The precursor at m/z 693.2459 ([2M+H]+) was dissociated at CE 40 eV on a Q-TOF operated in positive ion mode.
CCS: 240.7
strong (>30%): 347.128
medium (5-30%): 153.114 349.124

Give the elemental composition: C17H19ClN4O2. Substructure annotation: amide; benzene ring; aryl chloride. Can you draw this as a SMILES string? Cc1nnc(CNC(=O)C2CCOc3ccc(Cl)cc32)n1C1CC1. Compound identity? 6-chloro-N-[(4-cyclopropyl-5-methyl-4H-1,2,4-triazol-3-yl)methyl]-3,4-dihydro-2H-1-benzopyran-4-carboxamide.
